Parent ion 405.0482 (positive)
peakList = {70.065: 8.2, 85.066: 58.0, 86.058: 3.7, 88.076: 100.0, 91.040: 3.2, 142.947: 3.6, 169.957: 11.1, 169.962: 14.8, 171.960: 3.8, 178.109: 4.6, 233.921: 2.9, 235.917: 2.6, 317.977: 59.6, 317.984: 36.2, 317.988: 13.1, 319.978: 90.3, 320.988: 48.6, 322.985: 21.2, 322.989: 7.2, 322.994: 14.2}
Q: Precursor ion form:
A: [M+H]+
Q: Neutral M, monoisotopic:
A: 404.0405
Q: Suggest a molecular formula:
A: C15H21BrN2O4S
Q: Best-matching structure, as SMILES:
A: O1CCN(S(=O)(=O)c2cc(Br)ccc2NC(=O)CC(C)C)CC1
Q: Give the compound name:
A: N-[4-bromo-2-(morpholine-4-sulfonyl)phenyl]-3-methylbutanamide
Q: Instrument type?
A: Bruker timsTOF Pro 2
Q: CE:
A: 20/40/60 eV combined
Q: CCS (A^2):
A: 178.9
